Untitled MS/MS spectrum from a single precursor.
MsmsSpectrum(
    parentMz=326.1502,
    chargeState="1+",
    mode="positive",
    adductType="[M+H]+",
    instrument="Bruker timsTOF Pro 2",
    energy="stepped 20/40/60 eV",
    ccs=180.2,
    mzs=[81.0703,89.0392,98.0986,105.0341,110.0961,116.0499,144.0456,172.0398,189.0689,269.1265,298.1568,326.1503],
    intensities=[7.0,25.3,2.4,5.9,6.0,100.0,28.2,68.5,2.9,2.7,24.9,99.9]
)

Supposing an [M+H]+ ion, M works out to 326.1502 - 1.0073 = 325.1429 Da.
Accurate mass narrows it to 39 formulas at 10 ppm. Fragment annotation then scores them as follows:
C18H19N3O3 +0.9 ppm, 99%
C13H20ClN7O +3.5 ppm, 99%
C12H20N7O2P +4.0 ppm, 99%
C11H16FN9O2 +5.6 ppm, 99%
Equal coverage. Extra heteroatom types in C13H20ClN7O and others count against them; C18H19N3O3 stands (+0.9 ppm, RDBE 11).
Proposed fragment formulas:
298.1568 C17H20N3O2+, loss of carbon monoxide (CO)
172.0398 C10H6NO2+, loss of C8H14N2O
144.0456 C9H6NO+, loss of C9H14N2O2
116.0499 C8H6N+, loss of C10H14N2O3
110.0961 C7H12N+, loss of C11H8N2O3
105.0341 C7H5O+, loss of C11H15N3O2
81.0703 C6H9+, loss of C12H11N3O3
Likely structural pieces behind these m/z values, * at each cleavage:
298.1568 *CN(C(=O)c1coc(-c2ccccc2)n1)C1CCCCC1N*
172.0398 *C(=O)c1coc(-c2ccccc2)n1
144.0456 *c1coc(-c2ccccc2)n1
81.0703 *C1CCCCC1*
The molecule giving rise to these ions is O=C1CN(C(=O)c2coc(-c3ccccc3)n2)C2CCCCC2N1 (C18H19N3O3).
